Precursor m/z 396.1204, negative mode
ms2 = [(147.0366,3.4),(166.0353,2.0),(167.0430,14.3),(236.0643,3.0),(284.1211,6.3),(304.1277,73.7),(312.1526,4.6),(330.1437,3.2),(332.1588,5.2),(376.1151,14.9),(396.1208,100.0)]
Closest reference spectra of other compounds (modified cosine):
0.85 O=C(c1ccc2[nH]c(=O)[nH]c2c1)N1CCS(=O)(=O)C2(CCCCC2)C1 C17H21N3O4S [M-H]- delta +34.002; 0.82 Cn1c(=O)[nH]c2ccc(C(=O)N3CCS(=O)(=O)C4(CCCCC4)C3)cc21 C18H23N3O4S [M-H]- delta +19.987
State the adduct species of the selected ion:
[M-H]-
Molecular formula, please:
C18H21F2N3O3S
Give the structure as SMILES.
C1N(C(=O)c2ccc3[nH]c(C(F)F)nc3c2)CCS(=O)(=O)C12CCCCC2
Instrument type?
Bruker timsTOF Pro 2
Which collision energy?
40 eV
Collision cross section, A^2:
187.8
